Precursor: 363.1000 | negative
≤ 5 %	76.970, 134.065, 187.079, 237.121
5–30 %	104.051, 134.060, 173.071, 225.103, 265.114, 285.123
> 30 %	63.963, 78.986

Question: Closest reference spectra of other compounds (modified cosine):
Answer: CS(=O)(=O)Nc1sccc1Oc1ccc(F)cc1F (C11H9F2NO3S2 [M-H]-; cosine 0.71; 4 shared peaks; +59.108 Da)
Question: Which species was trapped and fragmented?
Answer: [M-H]-
Question: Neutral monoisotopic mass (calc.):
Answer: 364.1068
Question: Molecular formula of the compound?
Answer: C15H19F3N2O3S
Question: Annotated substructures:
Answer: amide, aniline nitrogen, sulfonamide, benzene ring, piperidine, trifluoromethyl
Question: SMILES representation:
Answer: Cc1ccc(C(=O)N2CCC(C(F)(F)F)CC2)cc1NS(C)(=O)=O
Question: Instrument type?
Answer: Bruker timsTOF Pro 2
Question: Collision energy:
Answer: 60 eV
Question: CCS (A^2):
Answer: 181.8
